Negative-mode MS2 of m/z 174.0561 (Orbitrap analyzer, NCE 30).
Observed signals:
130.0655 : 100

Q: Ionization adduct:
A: [M-H]-
Q: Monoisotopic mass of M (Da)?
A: 175.0633
Q: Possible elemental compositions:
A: C10H9NO2 (+0.3 ppm)
Q: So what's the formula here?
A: C10H9NO2
Q: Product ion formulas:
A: 130.0655 C9H8N-
Q: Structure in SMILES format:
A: Cc1cccc2[nH]c(C(=O)O)cc12
